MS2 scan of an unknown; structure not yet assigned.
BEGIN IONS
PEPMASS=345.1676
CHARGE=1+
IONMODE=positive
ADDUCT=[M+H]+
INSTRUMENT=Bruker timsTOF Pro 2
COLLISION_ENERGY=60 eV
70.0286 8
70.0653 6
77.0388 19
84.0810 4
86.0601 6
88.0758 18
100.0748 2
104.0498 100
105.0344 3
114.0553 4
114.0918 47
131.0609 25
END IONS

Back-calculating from [M+H]+, 345.1676 - 1.0073 yields a neutral mass of 344.1603 Da.
58 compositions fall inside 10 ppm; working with C16H20N6O3 (+1.8 ppm; RDBE 10).
Taking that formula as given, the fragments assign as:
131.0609 C8H7N2+, loss of C8H14N4O3
114.0918 C6H12NO+, loss of C10H9N5O2
104.0498 C7H6N+, loss of C9H15N5O3
88.0758 C4H10NO+, loss of C12H11N5O2
77.0388 C6H5+, loss of C10H16N6O3; phenyl
70.0653 C4H8N+, loss of C12H13N5O3
70.0286 C3H4NO+, loss of C13H17N5O2
Fragment-to-structure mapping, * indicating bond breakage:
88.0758 *N1CCOCC1
77.0388 *c1ccccc1
On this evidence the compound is N-[1-(morpholin-4-yl)-1-oxopropan-2-yl]-2-(5-phenyl-2H-1,2,3,4-tetrazol-2-yl)acetamide (C16H20N6O3), SMILES CC(NC(=O)Cn1nnc(-c2ccccc2)n1)C(=O)N1CCOCC1.
